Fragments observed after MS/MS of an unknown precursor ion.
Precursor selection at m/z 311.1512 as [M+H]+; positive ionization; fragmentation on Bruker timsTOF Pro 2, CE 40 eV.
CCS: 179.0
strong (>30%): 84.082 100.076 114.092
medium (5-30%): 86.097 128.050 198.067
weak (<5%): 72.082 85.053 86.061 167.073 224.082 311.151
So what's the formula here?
C17H18N4O2
Structure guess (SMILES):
CCN1CCOC(c2nnc(-c3ccc4ccccc4n3)o2)C1
